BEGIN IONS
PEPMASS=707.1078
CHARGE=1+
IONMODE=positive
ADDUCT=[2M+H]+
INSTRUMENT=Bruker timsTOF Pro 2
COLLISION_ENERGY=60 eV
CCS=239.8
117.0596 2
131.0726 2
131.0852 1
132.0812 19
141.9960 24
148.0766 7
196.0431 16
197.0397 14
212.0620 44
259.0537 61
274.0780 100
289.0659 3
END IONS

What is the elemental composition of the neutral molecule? C14H15N3O4S2. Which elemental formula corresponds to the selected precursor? C28H31N6O8S4+. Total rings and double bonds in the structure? 9. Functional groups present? aniline nitrogen; nitro; sulfonamide; benzene ring; thiophene. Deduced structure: CC1Cc2cc(S(N)(=O)=O)ccc2N1Cc1csc([N+](=O)[O-])c1.
